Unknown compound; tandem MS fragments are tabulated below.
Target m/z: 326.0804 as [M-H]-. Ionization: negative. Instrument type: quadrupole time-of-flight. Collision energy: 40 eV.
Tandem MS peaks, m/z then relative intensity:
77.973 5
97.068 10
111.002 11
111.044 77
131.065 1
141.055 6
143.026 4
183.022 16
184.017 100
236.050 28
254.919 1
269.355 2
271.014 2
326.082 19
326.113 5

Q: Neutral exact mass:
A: 327.0874
Q: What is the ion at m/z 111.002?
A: C6H4Cl-
Q: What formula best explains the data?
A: C15H18ClNO5
Q: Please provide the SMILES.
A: COc1ccc(C(=O)NC2(CC(=O)O)CCOCC2)c(Cl)c1
